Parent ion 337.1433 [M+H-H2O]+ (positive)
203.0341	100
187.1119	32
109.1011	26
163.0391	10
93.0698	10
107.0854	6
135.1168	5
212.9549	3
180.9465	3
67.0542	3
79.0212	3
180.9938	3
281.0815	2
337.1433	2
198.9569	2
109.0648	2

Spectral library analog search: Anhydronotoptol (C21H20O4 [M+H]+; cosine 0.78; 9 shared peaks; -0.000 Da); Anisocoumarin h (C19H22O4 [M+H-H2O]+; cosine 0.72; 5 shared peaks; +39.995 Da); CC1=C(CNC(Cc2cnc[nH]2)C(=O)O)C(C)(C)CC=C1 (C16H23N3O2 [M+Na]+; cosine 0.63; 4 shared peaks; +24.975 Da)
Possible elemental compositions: C21H22O5 (-0.4 ppm), C14H22N6O3S (-2.3 ppm), C15H23N4O4P (+2.5 ppm), C14H28ClN2O4P (-2.6 ppm); 34 CHNOPSFCl formulas within 5 ppm
Neutral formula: C21H22O5
Composition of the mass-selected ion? C21H21O4+
Class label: Prenol lipids / Terpene lactones
What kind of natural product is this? Shikimates and Phenylpropanoids / Coumarins / Furocoumarins
Which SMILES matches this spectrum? CC(C)=CC(O)CC(C)=CCOc1c2ccoc2cc2oc(=O)ccc12
What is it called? Notopterol
Anyone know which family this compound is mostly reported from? Apiaceae
Instrument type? Orbitrap ID-X
CE: NCE 20%
